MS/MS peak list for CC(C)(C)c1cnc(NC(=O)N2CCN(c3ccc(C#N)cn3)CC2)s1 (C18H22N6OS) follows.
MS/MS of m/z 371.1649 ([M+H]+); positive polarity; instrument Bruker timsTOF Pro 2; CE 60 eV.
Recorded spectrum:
- tall (> 30 %): 126.997,146.072,168.036,183.059
- medium (5–30 %): 103.030,119.061,140.041,167.028,172.088
- short (≤ 5 %): 94.053,99.986,120.056,139.033,144.056,153.013,173.084
Collision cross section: 186.2
